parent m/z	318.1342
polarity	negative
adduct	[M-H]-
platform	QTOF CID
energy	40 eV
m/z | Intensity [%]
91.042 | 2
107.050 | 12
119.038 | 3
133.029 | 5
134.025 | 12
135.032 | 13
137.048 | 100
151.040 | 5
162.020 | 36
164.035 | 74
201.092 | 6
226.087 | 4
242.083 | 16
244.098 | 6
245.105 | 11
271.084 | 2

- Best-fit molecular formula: C17H21NO5
- how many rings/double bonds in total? 8
- Title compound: 6-{[4-ethoxy-3-(hydroxymethyl)phenyl]carbamoyl}cyclohex-3-ene-1-carboxylic acid
- Molecular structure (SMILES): CCOc1ccc(NC(=O)C2CC=CCC2C(=O)O)cc1CO
